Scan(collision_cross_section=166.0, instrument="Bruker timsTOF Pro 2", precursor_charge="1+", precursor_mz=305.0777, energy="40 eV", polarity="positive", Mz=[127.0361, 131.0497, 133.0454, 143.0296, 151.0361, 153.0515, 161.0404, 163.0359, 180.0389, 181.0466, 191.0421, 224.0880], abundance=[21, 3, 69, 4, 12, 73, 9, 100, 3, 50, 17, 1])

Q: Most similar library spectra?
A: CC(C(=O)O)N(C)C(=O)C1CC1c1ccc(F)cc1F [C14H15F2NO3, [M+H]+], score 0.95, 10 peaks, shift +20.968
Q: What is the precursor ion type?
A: [M+H]+
Q: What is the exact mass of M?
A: 304.0693
Q: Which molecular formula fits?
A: C12H14F2N2O3S
Q: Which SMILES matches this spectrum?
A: NS(=O)(=O)CCNC(=O)C1CC1c1cccc(F)c1F
